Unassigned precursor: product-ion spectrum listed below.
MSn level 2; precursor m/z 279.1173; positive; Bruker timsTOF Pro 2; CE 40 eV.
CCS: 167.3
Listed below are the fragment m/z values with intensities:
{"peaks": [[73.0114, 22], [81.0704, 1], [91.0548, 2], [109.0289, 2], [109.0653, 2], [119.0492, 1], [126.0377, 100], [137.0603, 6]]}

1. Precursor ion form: [M+H]+
2. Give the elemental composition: C14H18N2O2S
3. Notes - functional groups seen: amide; furan; thiazole
4. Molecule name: N-[1-(5-methyl-1,3-thiazol-2-yl)ethyl]-3-(propan-2-yl)furan-2-carboxamide
5. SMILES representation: Cc1cnc(C(C)NC(=O)c2occc2C(C)C)s1
